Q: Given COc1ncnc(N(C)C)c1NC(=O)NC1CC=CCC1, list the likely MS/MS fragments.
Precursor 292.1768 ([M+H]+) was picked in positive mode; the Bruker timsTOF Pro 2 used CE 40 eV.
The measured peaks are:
• 125.0587 25
• 139.0621 22 <C5H7N4O+>
• 151.0382 7 <C6H5N3O2+>
• 151.0619 8 <C6H7N4O+>
• 154.0853 100
• 169.1088 44 <C7H13N4O+>
• 180.0650 26 <C7H8N4O2+>
• 195.0883 25 <C8H11N4O2+>
Ion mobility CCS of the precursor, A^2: 171.8
